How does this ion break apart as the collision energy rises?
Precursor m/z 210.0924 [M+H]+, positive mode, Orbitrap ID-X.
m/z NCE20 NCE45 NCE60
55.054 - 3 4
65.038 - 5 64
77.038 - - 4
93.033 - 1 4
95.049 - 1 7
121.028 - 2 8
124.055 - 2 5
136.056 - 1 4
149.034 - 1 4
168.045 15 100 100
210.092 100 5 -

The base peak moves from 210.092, C11H13FNO2+, at the lowest energy to 168.045, C8H7FNO2+, at the highest.
FORMULA	C11H12FNO2
SMILES	OC(=O)c1ccc(N2CCCC2)c(F)c1
NAME	3-fluoro-4-pyrrolidinobenzoic acid
